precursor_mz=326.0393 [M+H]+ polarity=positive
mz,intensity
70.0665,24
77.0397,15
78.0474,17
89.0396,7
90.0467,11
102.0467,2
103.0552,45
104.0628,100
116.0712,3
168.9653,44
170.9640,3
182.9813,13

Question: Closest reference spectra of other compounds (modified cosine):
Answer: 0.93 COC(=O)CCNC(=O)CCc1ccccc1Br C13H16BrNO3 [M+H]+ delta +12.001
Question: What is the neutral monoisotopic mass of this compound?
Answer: 325.0314
Question: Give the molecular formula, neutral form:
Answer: C14H16BrNO3
Question: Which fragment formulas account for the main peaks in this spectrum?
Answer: 168.9653 C7H6Br+, 104.0628 C8H8+, 103.0552 C8H7+, 78.0474 C6H6+, 70.0665 C4H8N+
Question: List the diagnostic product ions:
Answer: 77.0397 = phenyl, 70.0665 = pyrrolinium (proline/pyrrolidine immonium)
Question: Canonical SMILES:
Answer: N1(C(=O)CCc2ccccc2Br)CCCC1C(=O)O
Question: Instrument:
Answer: Bruker timsTOF Pro 2
Question: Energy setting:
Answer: 60 eV
Question: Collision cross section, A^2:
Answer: 160.5
